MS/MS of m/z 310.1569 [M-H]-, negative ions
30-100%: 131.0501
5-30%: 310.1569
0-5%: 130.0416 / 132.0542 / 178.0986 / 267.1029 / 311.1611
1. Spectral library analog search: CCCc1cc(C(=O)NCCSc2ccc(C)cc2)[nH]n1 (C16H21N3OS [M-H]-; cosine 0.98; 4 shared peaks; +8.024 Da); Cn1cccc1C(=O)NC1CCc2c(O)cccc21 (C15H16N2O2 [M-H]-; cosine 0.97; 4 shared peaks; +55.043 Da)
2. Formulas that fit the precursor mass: C10H23ClFN7O (+1.6 ppm), C18H21N3O2 (+2.6 ppm), C17H26ClNO2 (-3.3 ppm), C15H25ClF3N (+4.5 ppm), C15H25N3O2S (-8.3 ppm); 25 CHNOPSFCl formulas within 10 ppm
3. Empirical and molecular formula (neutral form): C18H21N3O2
4. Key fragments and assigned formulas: 131.0501 C9H7O-
5. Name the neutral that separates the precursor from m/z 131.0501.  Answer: C9H13N3O
6. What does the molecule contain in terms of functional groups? amide; benzene ring; furan; pyrazole
7. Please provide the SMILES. Cc1cccc2c(C(=O)NC(c3cnn(C)c3)C(C)C)coc12
8. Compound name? 7-methyl-N-[2-methyl-1-(1-methyl-1H-pyrazol-4-yl)propyl]-1-benzofuran-3-carboxamide
9. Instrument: Bruker timsTOF Pro 2
10. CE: 20/40/60 eV combined
11. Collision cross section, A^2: 182.0
